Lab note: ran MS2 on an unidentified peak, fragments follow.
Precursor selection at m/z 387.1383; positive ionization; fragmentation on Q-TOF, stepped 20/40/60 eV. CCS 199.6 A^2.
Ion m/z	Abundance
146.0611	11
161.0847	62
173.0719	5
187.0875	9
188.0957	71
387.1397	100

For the [M+H]+ case the neutral comes to 387.1383 - 1.0073 = 386.1310 Da.
Mass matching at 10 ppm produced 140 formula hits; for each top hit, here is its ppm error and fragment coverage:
C13H19F5N6S -0.5 ppm, 100%
C21H18N6S -0.9 ppm, 100%
C20H22N2O4S +2.6 ppm, 100%
C12H18N8O7 +3.1 ppm, 100%
Spectrum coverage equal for C20H22N2O4S and C21H18N6S. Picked C20H22N2O4S, +2.6 ppm, RDBE 11.
Assigned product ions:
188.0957 C11H12N2O+, loss of C9H11O3S
187.0875 C11H11N2O+, loss of C9H12O3S
173.0719 C10H9N2O+, loss of C10H14O3S
146.0611 C9H8NO+, loss of C11H15NO3S
Fragment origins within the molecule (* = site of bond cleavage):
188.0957 *Nc1ccc2[nH]c(CC)cc(=O)c2c1
187.0875 *Nc1ccc2[nH]c(CC)cc(=O)c2c1
173.0719 *Cc1cc(=O)c2cc(N*)ccc2[nH]1
146.0611 *c1ccc2[nH]c(*)cc(=O)c2c1
Spectrum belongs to N-(2-ethyl-4-oxo-1,4-dihydroquinolin-6-yl)-4-methoxy-3,5-dimethylbenzene-1-sulfonamide (C20H22N2O4S); structure given as CCc1cc(=O)c2cc(NS(=O)(=O)c3cc(C)c(OC)c(C)c3)ccc2[nH]1.
